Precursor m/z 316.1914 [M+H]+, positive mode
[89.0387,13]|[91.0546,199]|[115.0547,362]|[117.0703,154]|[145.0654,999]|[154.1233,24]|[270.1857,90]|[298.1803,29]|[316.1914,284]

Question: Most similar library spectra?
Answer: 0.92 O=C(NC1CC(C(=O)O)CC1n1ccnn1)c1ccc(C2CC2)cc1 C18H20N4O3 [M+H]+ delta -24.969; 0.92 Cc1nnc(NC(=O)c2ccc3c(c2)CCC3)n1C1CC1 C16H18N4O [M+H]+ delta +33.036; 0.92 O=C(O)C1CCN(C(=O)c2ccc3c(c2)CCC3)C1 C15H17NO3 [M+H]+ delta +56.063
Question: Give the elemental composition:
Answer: C19H25NO3
Question: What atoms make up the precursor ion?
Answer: C19H26NO3+
Question: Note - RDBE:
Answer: 8
Question: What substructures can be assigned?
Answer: carboxylic acid, amide, benzene ring, piperidine
Question: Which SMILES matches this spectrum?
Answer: CC(C)(C(=O)O)C1CCCN(C(=O)c2cccc(C3CC3)c2)C1
Question: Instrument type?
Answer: Bruker timsTOF Pro 2
Question: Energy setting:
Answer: 20/40/60 eV combined
Question: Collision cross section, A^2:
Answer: 177.6
